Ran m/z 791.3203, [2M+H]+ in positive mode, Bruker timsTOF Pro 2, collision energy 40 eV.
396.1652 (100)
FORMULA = C18H20F3N5O2
